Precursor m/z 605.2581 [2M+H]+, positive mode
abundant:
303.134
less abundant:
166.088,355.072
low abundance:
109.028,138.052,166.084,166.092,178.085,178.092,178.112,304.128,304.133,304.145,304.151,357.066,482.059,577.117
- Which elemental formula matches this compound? C16H18N2O4
- Main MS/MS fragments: 303.134 C16H19N2O4+, 178.085 C10H12NO2+
- RDBE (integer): 9
- In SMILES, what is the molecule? CNC(=O)COc1ccc(CNC(=O)c2ccc(C)o2)cc1
- MS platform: Bruker timsTOF Pro 2
- Collision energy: 20 eV
- Collision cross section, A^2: 228.2
